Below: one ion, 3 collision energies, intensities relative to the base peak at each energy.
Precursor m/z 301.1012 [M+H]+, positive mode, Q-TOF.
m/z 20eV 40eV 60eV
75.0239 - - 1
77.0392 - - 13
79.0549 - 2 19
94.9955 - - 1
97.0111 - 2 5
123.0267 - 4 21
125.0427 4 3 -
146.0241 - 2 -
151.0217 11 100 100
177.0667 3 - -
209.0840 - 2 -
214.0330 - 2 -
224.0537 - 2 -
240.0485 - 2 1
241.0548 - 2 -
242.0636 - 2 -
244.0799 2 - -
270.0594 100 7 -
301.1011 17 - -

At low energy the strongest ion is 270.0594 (C15H12NO2S+), but at high energy 151.0217 (C8H7OS+) outgrows it.
- What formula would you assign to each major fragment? 270.0594 C15H12NO2S+; 151.0217 C8H7OS+; 123.0267 C7H7S+; 79.0549 C6H7+; 77.0392 C6H5+
- State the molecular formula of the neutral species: C16H16N2O2S
- What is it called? N-[3-(methylcarbamoyl)phenyl]-4H,5H,6H-cyclopenta[b]thiophene-2-carboxamide
- Canonical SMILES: CNC(=O)c1cccc(NC(=O)c2cc3c(s2)CCC3)c1
